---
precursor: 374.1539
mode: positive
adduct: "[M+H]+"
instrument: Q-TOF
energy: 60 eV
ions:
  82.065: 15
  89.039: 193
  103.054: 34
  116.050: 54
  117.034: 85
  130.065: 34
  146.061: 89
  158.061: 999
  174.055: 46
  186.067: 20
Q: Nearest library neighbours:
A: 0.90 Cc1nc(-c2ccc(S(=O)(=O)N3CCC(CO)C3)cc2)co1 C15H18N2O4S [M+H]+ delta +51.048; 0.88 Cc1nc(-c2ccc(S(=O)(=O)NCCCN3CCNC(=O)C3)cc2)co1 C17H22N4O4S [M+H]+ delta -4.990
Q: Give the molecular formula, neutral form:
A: C19H23N3O3S
Q: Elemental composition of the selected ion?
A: C19H24N3O3S+
Q: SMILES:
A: Cc1nc(-c2ccc(S(=O)(=O)N3CCC(N4CC=CC4)CC3)cc2)co1
Q: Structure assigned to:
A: 4-(2,5-dihydro-1H-pyrrol-1-yl)-1-[4-(2-methyl-1,3-oxazol-4-yl)benzenesulfonyl]piperidine
